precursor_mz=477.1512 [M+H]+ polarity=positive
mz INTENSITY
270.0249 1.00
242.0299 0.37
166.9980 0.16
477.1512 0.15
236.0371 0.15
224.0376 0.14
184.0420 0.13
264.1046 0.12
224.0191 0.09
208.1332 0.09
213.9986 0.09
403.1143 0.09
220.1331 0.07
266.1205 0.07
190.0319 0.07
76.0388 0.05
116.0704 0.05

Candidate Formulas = C23H28N2O5S2 (-0.1 ppm), C16H26F2N2O12 (-3.1 ppm), C21H25N4O7P (-4.5 ppm); 186 CHNOPSFCl formulas within 5 ppm
Formula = C23H28N2O5S2
Class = Organic acids and derivatives > Carboxylic acids and derivatives > Amino acids, peptides, and analogues
Groups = carboxylic acid, ester, lactam, secondary amine, thioether, benzene ring, thiophene
Smiles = CCOC(=O)C(CCc1ccccc1)NC1CSC(c2cccs2)CN(CC(=O)O)C1=O
Name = Temocapril
Instrument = Orbitrap ID-X
Collision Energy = NCE 20%
